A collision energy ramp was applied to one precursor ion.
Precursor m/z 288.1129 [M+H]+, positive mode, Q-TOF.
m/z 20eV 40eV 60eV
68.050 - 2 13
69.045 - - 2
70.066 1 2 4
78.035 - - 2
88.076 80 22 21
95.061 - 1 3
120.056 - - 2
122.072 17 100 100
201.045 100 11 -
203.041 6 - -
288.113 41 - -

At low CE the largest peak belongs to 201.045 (C6H9N4O2S+); by high CE, 122.072 (C6H8N3+) is largest.
{"fragments": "201.045 C6H9N4O2S+; 122.072 C6H8N3+; 88.076 C4H10NO+; 68.050 C4H6N+", "formula": "C10H17N5O3S", "smiles": "O=S(=O)(NC1CCCn2ncnc21)N1CCOCC1"}
